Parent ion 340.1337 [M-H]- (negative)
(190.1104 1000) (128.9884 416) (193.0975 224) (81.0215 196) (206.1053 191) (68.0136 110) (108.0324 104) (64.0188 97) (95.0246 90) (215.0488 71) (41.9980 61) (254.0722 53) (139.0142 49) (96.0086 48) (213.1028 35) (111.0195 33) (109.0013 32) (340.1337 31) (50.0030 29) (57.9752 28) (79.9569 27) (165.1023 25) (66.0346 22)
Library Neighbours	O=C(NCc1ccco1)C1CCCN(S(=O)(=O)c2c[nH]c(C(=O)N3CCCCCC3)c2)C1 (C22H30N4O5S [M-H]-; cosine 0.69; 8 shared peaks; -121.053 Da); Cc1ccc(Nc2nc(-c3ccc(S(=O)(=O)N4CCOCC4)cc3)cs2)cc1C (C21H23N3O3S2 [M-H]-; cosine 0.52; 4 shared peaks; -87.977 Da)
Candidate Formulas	C15H23N3O4S (+0.1 ppm), C18H20ClN5 (+0.7 ppm), C10H24ClN7O2S (+2.7 ppm), C8H20F5N7S (-3.3 ppm), C12H21F6NO3 (-4.7 ppm); 27 CHNOPSFCl formulas within 5 ppm
Formula	C15H23N3O4S
Precursor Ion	C15H22N3O4S-
Smiles	O=C(NC1CCCCC1)c1cc(S(=O)(=O)N2CCOCC2)c[nH]1
Instrument	Orbitrap ID-X
Collision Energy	NCE 60%
